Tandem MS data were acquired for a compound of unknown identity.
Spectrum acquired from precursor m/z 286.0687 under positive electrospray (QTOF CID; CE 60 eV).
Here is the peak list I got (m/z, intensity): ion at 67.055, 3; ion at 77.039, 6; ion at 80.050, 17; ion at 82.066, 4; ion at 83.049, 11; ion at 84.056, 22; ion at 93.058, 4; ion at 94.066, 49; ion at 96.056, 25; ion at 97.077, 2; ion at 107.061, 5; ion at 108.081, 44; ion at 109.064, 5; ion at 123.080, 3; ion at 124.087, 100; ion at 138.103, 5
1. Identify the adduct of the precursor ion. [M+H]+
2. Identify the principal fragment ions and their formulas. 124.087 C6H10N3+; 108.081 C7H10N+; 94.066 C6H8N+
3. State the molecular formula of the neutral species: C11H15N3O2S2
4. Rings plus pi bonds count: 6
5. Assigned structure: CC(C)(C)c1cc(NS(=O)(=O)c2cccs2)[nH]n1
